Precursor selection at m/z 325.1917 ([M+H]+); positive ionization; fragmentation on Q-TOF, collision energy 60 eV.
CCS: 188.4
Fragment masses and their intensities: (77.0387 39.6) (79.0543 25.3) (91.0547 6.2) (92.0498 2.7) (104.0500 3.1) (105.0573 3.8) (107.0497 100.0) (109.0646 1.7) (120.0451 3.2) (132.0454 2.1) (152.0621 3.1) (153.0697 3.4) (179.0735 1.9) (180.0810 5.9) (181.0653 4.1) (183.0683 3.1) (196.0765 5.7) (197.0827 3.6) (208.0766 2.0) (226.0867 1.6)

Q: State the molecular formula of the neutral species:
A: C20H24N2O2
Q: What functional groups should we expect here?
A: amide, aniline nitrogen, benzene ring
Q: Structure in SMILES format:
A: CC(C)Oc1ccccc1CNc1ccc(C(=O)NC2CC2)cc1
